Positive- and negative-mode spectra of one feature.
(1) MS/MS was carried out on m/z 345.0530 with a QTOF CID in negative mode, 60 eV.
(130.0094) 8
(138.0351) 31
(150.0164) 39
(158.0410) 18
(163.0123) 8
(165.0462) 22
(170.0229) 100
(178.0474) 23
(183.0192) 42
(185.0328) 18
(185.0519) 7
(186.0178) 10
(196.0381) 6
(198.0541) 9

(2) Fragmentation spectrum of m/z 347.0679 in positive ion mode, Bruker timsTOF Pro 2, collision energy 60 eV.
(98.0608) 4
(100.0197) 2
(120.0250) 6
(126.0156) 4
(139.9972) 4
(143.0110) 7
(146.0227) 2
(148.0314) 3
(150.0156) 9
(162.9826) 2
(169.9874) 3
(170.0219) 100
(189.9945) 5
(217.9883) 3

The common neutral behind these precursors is 346.0603 from 345.0530 as [M-H]-; 346.0606 from 347.0679 as [M+H]+.
Identify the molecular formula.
C14H13F3N2O3S
Peak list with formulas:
from the [M-H]- precursor, 170.0229 C8H3F3N-; 150.0164 C8H2F2N-; 130.0094 C8HFN-
Which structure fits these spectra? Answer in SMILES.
CC(C(=O)NC1CC1)S(=O)(=O)c1ccc(C#N)c(C(F)(F)F)c1
